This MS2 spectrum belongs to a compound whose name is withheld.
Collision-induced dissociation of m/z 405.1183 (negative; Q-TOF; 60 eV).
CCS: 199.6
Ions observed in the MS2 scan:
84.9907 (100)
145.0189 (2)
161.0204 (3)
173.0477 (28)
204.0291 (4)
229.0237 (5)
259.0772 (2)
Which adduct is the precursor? [M-H]-. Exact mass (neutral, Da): 406.1253. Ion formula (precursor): C19H16F3N4O3-. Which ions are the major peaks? 204.0291 C8H5F3NO2-, 84.9907 CF3O-. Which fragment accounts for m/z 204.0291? C8H5F3NO2-. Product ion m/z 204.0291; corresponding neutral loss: C11H11N3O. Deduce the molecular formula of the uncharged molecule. C19H17F3N4O3. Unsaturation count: 12. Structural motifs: amide; benzene ring; pyridine; trifluoromethyl. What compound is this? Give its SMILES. CC(C)C(NC(=O)c1ccc(OC(F)(F)F)cc1)c1nc(-c2ccncc2)no1.
